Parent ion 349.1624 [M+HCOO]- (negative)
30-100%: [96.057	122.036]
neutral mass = 304.1648
candidate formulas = C14H20N6O2 (-1.9 ppm), C16H23F3O2 (-2.7 ppm), C15H29O2PS (+5.3 ppm); 21 CHNOPSFCl formulas within 10 ppm
formula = C14H20N6O2
precursor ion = C15H21N6O4-
rdbe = 8
smiles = Cc1cc(NC(=O)NCC2CC(=O)N(C)C2)nn1CCC#N
instrument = Bruker timsTOF Pro 2
collision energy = 40 eV
ccs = 195.0
